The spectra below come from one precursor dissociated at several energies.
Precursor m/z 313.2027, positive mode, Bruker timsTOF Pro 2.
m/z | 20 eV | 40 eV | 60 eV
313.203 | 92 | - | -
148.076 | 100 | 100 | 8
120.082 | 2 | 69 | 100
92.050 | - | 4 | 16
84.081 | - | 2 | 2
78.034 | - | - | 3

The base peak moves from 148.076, C9H10NO+, at the lowest energy to 120.082, C8H10N+, at the highest.
Adduct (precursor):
[M+H]+
Deduce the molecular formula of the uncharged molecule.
C18H24N4O
Proposed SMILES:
Cc1nccn1C1CCCN(C(=O)CCCc2ccccn2)C1
